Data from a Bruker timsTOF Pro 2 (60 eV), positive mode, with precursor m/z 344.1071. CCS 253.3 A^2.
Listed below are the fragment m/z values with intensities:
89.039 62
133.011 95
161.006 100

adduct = [M+H]+
formula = C17H17N3O3S
fragments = 161.006 C9H5OS+; 133.011 C8H5S+
smiles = COC1CC(c2nnc(C)o2)N(C(=O)c2csc3ccccc23)C1
